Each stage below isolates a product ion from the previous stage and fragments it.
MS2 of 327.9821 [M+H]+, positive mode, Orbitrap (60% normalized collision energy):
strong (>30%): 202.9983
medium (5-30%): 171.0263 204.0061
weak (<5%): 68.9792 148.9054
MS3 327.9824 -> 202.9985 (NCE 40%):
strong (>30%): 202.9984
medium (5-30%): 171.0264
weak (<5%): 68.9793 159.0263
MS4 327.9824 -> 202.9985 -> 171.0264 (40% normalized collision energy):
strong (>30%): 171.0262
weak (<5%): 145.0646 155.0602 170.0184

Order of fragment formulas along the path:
C13H15BrNS2+ -(C2H8BrN)-> C11H7S2+ -(S)-> C11H7S+
What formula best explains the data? C13H14BrNS2. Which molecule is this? N-{2-[(5-bromo-2-thienyl)sulfanyl]benzyl}-N,N-dimethylamine. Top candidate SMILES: c1cc(Br)sc1Sc1ccccc1CN(C)C.
